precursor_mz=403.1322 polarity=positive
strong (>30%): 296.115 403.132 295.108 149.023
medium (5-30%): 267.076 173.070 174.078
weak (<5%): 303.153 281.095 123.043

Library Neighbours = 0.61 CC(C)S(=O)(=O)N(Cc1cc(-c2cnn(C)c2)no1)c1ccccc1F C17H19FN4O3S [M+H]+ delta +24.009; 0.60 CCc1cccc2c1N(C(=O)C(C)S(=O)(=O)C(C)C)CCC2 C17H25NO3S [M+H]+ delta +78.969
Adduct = [M+H]+
Formula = C20H22N2O5S
Precursor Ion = C20H23N2O5S+
Fragments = 296.115 C17H16N2O3+, 295.108 C17H15N2O3+, 281.095 C13H17N2O3S+, 267.076 C15H11N2O3+, 174.078 C10H10N2O+, 173.070 C10H9N2O+, 149.023 C8H5O3+, 123.043 C7H7O2+
Groups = amide; aniline nitrogen; sulfonamide; benzene ring
Smiles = C(CC)S(=O)(=O)N1CCCc2ccc(NC(=O)c3ccc4c(c3)OCO4)cc21
Instrument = Orbitrap ID-X
Collision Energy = NCE 30
